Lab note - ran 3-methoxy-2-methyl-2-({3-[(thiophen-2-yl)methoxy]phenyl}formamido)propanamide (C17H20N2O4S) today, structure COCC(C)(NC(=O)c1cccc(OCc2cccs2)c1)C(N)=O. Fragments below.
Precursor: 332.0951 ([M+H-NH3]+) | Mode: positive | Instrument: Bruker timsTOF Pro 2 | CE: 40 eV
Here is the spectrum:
mz:97.011 ab:100 "C5H5S+"
mz:99.006 ab:6
mz:128.063 ab:3
mz:161.043 ab:8 "C10H9S+"
mz:171.027 ab:5 "C11H7S+"
mz:184.053 ab:4
mz:189.037 ab:13 "C11H9OS+"
mz:199.022 ab:7 "C12H7OS+"
mz:217.032 ab:13 "C12H9O2S+"
CCS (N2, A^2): 176.2
